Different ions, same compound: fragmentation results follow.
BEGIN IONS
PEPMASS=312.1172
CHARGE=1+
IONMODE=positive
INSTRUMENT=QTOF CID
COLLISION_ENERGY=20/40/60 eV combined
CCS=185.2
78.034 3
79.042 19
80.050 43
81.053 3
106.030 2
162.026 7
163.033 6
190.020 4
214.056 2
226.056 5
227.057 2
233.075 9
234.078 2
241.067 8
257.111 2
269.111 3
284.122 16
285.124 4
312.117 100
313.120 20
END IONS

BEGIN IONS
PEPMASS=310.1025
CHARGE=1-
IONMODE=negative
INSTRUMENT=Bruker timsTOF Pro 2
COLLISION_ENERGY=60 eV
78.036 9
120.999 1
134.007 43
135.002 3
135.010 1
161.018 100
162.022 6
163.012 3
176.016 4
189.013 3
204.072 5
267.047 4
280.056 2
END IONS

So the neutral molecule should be 311.1099 from 312.1172 as [M+H]+, 311.1098 from 310.1025 as [M-H]-.
Formula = C17H17N3OS
Fragments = from the [M+H]+ precursor, 284.122 C16H18N3S+, 233.075 C12H13N2OS+, 162.026 C8H6N2S+, 80.050 C5H6N+, 79.042 C5H5N+
Smiles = CCCCc1ccc2nc(NC(=O)c3ccncc3)sc2c1
